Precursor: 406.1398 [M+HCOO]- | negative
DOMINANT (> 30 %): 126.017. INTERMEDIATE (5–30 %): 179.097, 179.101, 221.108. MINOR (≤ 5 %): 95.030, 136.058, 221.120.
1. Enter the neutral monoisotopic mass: 361.1413
2. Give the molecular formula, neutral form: C16H19F4N3O2
3. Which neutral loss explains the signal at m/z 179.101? C10H7F2NO3
4. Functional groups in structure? amide, aniline nitrogen, benzene ring, piperazine, trifluoromethyl, aryl fluoride
5. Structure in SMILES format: O=C(CC(F)(F)F)NCCC(=O)N1CCN(c2ccc(F)cc2)CC1
6. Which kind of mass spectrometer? Bruker timsTOF Pro 2
7. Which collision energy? 40 eV
8. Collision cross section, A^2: 191.0
